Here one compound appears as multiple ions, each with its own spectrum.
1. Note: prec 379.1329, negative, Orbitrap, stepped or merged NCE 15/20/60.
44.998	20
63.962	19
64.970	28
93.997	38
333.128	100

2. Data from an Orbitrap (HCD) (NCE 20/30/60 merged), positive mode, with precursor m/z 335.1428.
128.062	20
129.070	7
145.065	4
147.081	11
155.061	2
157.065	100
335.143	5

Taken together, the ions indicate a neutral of 334.1347 from 379.1329 as [M+HCOO]-, 334.1355 from 335.1428 as [M+H]+.
Molecular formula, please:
C17H22N2O3S
Fragment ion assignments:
from the [M+H]+ precursor, 157.065 C11H9O+, 145.065 C10H9O+, 129.070 C10H9+, 128.062 C10H8+
Annotated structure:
C1CC=Cc2ccc(C(=O)N3CCC(S(=O)(=O)NC)CC3)cc21
